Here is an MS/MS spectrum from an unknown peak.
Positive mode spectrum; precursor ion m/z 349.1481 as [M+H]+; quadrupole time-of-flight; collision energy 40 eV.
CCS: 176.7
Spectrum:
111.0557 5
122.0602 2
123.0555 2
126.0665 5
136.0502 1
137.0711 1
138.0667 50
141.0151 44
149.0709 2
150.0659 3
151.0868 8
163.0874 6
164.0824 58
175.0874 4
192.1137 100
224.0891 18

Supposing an [M+H]+ ion, M works out to 349.1481 - 1.0073 = 348.1408 Da.
Formula: C17H18F2N4O2, +3.0 ppm, RDBE 10 (one of 71 candidates at 10 ppm).
Main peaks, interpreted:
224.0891 C12H12F2NO+, loss of C5H7N3O
164.0824 C8H10N3O+, loss of C9H9F2NO
151.0868 C8H11N2O+, loss of C9H8F2N2O
150.0659 C7H8N3O+, loss of C10H11F2NO
141.0151 C7H3F2O+, loss of C10H16N4O
138.0667 C6H8N3O+, loss of C11H11F2NO
126.0665 C5H8N3O+, loss of C12H11F2NO
111.0557 C5H7N2O+, loss of C12H12F2N2O
Cleaved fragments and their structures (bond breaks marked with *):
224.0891 *CCCC(C*)NC(=O)c1cccc(F)c1F
141.0151 *C(=O)c1cccc(F)c1F
126.0665 *N(*)c1nccn(C)c1=O
111.0557 *c1nccn(C)c1=O
We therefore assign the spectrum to Cn1ccnc(N2CCCC(NC(=O)c3cccc(F)c3F)C2)c1=O, a compound of formula C17H18F2N4O2.
